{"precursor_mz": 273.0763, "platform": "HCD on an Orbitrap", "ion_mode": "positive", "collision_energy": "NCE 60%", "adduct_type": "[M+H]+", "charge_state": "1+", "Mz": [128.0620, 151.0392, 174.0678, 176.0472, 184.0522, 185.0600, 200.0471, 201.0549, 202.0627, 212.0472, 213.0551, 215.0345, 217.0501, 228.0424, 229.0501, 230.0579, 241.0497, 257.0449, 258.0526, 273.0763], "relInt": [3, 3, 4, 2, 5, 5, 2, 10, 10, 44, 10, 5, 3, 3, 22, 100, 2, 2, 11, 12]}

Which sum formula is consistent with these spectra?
C15H12O5
Predicted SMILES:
COc1cc(O)c2c(=O)c3c(C)cc(O)cc3oc2c1
What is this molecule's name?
Griseoxanthone C
